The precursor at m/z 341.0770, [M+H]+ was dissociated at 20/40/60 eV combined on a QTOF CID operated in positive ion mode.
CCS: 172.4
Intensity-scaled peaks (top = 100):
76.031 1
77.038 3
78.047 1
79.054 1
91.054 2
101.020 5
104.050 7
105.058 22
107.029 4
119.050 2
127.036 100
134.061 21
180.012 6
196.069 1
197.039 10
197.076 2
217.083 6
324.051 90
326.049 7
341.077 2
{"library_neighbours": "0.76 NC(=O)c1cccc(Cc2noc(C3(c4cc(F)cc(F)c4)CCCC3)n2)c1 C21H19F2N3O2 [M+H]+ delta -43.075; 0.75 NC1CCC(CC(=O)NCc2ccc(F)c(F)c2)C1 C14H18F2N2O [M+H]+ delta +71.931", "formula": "C15H14F2N2O3S", "precursor_ion": "C15H15F2N2O3S+", "fragments": "324.051 C15H12F2NO3S+; 127.036 C7H5F2+; 107.029 C7H4F+; 105.058 C7H7N+; 104.050 C7H6N+; 77.038 C6H5+", "diagnostic_ions": "91.054 = benzyl/tropylium, 77.038 = phenyl", "groups": "amide; sulfonamide; benzene ring; aryl fluoride", "smiles": "NC(=O)c1cccc(CNS(=O)(=O)Cc2c(F)cccc2F)c1"}
